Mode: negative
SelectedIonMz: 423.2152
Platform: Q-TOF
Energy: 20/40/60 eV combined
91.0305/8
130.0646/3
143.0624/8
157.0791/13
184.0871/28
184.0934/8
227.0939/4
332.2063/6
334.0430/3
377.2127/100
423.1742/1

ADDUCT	[M+HCOO]-
NEUTRAL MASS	378.2168
CANDIDATE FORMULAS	C21H26N6O (+0.5 ppm), C17H31FN2O6 (+1.0 ppm), C19H36FO2PS (+3.3 ppm), C19H33F2O3P (+9.1 ppm); 47 CHNOPSFCl formulas within 10 ppm
FORMULA	C21H26N6O
GROUPS	urea; benzene ring; pyrazole
SMILES	CCC(NC(=O)N1Cc2cnn(-c3ccccc3)c2C1)c1c(C)nn(C)c1C
